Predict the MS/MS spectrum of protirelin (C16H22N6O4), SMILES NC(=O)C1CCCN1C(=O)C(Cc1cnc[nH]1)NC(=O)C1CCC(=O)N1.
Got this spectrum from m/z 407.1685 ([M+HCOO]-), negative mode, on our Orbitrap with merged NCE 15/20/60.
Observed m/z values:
strong (>30%): 361.1616 [C16H21N6O4-]
medium (5-30%): 247.0830 [C11H11N4O3-] 203.0933 [C10H11N4O-] 167.0458 [C7H7N2O3-] 132.0563 [C7H6N3-] 127.0508 [C5H7N2O2-] 124.0400 [C6H6NO2-] 108.0563 [C5H6N3-] 67.0296 [C3H3N2-] 58.0293 [C2H4NO-]
weak (<5%): 263.1150 [C12H15N4O3-] 41.9981 [CNO-]
